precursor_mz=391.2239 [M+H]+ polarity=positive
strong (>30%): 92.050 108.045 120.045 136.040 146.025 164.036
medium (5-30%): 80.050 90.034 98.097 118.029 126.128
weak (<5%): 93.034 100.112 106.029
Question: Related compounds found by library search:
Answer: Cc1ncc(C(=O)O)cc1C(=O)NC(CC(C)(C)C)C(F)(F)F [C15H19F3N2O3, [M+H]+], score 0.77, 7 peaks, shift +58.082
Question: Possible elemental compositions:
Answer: C21H30N2O5 (+3.0 ppm), C20H31N4O2P (-4.7 ppm), C14H30F4N6S (-5.8 ppm); 65 CHNOPSFCl formulas within 10 ppm
Question: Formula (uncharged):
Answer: C21H30N2O5
Question: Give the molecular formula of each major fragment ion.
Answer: 164.036 C8H6NO3+; 136.040 C7H6NO2+; 108.045 C6H6NO+
Question: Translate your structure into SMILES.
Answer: CC1CCN(C(=O)C(C)OC(=O)c2cccc(NC(=O)OC(C)(C)C)c2)CC1
Question: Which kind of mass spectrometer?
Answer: Bruker timsTOF Pro 2
Question: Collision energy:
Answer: 60 eV
Question: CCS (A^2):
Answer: 207.4
